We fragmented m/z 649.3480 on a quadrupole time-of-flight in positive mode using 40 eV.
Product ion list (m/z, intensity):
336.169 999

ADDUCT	[2M+Na]+
NEUTRAL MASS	313.1790
FORMULA	C18H23N3O2
PRECURSOR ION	C36H46N6NaO4+
SMILES	CCOc1ccc(C2CCCN2C(=O)c2cc(C)n(C)n2)cc1
